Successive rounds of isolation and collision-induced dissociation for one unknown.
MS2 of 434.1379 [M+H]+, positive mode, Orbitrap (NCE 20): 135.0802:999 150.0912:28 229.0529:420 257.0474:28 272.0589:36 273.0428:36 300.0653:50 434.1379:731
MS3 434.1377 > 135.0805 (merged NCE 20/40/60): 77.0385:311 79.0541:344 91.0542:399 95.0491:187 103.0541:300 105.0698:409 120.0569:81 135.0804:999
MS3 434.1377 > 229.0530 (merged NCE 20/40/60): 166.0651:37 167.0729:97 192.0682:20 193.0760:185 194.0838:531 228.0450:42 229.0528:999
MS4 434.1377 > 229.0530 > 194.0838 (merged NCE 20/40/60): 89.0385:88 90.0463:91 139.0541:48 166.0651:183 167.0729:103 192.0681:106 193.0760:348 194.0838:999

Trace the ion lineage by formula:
C23H21ClN5O2+ -(C14H10ClN5O)-> C9H11O+
- Best-fit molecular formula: C23H20ClN5O2
- Structure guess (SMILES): COc1ccc(C(C)NC(=O)c2nnn(-c3ccc(Cl)cc3)c2-c2cccnc2)cc1
